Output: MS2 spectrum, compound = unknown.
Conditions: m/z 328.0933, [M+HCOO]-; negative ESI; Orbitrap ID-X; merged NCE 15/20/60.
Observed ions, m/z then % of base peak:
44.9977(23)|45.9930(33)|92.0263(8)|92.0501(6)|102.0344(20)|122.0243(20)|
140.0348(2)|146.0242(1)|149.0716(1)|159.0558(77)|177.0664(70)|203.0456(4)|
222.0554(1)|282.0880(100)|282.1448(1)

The [M+HCOO]- assignment implies a neutral mass of 328.0933 - 44.9982 = 283.0951 Da.
Neutral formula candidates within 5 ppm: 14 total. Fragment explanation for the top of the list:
C10H14ClN7O +0.9 ppm, 72%
C15H13N3O3 -2.1 ppm, 100%
C7H15ClFN7O2 -3.1 ppm, 88%
C8H13N9OS -4.5 ppm, 98%
Second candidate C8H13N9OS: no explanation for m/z 222.0554. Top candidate C15H13N3O3: C14H8NO2-.
Formula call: C15H13N3O3 | -2.1 ppm | RDBE 11
Observed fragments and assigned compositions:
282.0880 C15H12N3O3-, loss of formic acid from the adduct (CH2O2)
177.0664 C9H9N2O2-, loss of C7H5NO3
159.0558 C9H7N2O-, loss of C7H7NO4
122.0243 C6H4NO2-, loss of C10H10N2O3
45.9930 NO2-, loss of C16H14N2O3
Proposed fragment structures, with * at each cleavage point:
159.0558 *C1Nc2ccccc2C(=O)N1C
122.0243 *c1ccc([N+](=O)[O-])cc1
This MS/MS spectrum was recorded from c1cc(C2Nc3ccccc3C(=O)N2C)ccc1[N+](=O)[O-], which has the formula C15H13N3O3.
FYI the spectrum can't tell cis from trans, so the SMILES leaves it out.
